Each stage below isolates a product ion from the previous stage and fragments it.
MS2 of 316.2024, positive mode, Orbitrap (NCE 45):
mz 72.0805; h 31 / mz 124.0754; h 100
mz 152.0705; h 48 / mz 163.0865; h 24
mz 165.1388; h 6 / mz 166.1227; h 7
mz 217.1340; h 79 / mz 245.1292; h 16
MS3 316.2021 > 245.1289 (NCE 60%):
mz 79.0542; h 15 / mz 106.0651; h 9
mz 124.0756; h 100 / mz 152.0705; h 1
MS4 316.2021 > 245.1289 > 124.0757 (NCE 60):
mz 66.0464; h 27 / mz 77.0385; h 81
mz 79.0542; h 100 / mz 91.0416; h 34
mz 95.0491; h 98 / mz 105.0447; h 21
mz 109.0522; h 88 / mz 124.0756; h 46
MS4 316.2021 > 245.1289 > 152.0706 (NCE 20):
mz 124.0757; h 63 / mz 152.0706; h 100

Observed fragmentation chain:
C18H26N3O2+ -(C4H9N)-> C14H17N2O2+ -(C7H7NO)-> C7H10NO+
C18H26N3O2+ -(C4H9N)-> C14H17N2O2+ -(C6H7N)-> C8H10NO2+
Which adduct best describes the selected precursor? [M+H]+. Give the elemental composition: C18H25N3O2. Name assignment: 4-ethyl-2-[4-(pyrrolidine-1-carbonyl)piperidine-1-carbonyl]pyridine. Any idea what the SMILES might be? CCc1ccnc(C(=O)N2CCC(C(=O)N3CCCC3)CC2)c1.
